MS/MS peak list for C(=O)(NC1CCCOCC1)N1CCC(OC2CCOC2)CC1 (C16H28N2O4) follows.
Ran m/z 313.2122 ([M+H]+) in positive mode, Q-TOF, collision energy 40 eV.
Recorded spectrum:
313.2127 / 3 C16H29N2O4+; 172.1336 / 10 C9H18NO2+; 128.0711 / 24 C6H10NO2+; 112.0761 / 2 C6H10NO+; 110.0607 / 4 C6H8NO+; 84.0815 / 100 C5H10N+; 81.0706 / 7 C6H9+; 71.0500 / 15 C4H7O+
